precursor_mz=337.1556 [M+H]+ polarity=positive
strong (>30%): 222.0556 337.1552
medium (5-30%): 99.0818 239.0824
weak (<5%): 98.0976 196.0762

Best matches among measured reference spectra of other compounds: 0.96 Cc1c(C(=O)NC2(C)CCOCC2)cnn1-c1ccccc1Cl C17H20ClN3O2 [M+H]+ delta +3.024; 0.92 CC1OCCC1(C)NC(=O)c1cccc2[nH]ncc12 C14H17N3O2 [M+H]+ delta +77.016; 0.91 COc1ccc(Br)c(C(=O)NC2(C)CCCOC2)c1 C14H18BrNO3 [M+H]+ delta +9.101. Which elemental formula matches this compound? C20H20N2O3. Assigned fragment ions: 239.0824 C14H11N2O2+, 222.0556 C14H8NO2+, 99.0818 C6H11O+. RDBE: 12. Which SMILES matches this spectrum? CC1(CNC(=O)c2ccc3nc(-c4ccccc4)oc3c2)CCCO1. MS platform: Bruker timsTOF Pro 2. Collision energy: 20 eV. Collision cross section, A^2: 186.4.
